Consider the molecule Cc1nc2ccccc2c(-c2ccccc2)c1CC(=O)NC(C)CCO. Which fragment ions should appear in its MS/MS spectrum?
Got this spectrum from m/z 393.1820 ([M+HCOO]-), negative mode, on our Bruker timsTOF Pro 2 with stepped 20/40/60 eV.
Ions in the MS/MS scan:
- faint: 114.0559 [C5H8NO2-]
- intense: 230.0965 [C17H12N-], 232.1126 [C17H14N-], 347.1760 [C22H23N2O2-]
CCS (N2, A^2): 198.7
